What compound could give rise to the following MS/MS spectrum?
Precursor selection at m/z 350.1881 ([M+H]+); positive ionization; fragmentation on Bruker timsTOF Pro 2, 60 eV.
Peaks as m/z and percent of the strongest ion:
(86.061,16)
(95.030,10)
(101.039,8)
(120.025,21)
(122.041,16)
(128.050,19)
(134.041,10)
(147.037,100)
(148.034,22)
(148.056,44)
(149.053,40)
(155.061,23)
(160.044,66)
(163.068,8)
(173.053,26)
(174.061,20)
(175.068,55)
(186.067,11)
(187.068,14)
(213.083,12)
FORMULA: C18H24FN3O3
GROUPS: amide, aniline nitrogen, nitrile, benzene ring, morpholine, aryl fluoride
SMILES: C(OCC(=O)N(C)C)C1CN(c2ccc(F)cc2C#N)CC(C)(C)O1
